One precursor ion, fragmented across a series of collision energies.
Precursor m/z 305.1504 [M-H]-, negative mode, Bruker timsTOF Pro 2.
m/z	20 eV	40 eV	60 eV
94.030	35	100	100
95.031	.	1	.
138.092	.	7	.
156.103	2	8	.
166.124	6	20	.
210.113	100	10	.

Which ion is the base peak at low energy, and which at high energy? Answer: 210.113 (C11H16NO3-) and 94.030 (C5H4NO-), respectively.
- Determine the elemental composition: C16H22N2O4
- Assigned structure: O=C(O)CCC1CCCCN1C(=O)CCn1ccccc1=O
